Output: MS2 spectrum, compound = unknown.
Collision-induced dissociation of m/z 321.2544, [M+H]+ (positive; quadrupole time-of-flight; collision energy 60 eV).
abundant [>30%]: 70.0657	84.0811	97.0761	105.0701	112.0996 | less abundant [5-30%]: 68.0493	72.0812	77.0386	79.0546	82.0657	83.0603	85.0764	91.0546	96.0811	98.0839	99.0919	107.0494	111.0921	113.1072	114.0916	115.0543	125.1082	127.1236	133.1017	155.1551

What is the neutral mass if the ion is [M+H]+? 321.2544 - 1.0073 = 320.2471 Da.
10 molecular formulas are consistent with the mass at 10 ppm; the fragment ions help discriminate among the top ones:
C12H32N8S +0.2 ppm, 78%
C19H32N2O2 +2.3 ppm, 99%
C12H29FN8O +7.1 ppm, 81%
Selected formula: C19H32N2O2 (error +2.3 ppm, RDBE 5).
Fragment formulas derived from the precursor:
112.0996 C6H12N2+, loss of C13H21O2
105.0701 C8H9+, loss of C11H24N2O2
97.0761 C5H9N2+, loss of C14H24O2
84.0811 C5H10N+, loss of C14H23NO2
70.0657 C4H8N+, loss of C15H25NO2
Pretty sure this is C1CN(CC)CCN1CC(O)COc1ccc(C(C)(C)C)cc1 - formula checks out as C19H32N2O2.
